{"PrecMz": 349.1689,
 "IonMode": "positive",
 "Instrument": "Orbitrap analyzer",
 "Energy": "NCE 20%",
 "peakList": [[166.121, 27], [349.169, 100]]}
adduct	[M+H]+
formula	C17H24N4O2S
smiles	n1c(N(C)C)nc(C)c(NS(=O)(=O)c2cc(C)c(C)cc2C)c1C
